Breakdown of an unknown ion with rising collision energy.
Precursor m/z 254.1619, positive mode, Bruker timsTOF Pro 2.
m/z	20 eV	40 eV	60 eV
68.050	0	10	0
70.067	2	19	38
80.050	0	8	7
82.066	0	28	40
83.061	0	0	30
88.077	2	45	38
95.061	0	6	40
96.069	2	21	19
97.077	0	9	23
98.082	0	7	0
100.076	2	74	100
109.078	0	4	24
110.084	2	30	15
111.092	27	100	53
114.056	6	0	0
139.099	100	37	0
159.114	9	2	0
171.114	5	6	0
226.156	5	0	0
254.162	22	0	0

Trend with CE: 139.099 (C6H11N4+) dominant early, 100.076 (C5H10NO+) dominant late.
Determine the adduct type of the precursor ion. [M+H]+
Fragment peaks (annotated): 139.099 C6H11N4+, 111.092 C6H11N2+, 110.084 C6H10N2+, 109.078 C6H9N2+, 100.076 C5H10NO+, 97.077 C5H9N2+, 96.069 C5H8N2+, 95.061 C5H7N2+
Formula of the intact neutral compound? C11H19N5O2
Structure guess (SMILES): CN(CC(=O)N1CCOCC1)Cc1cn(C)nn1
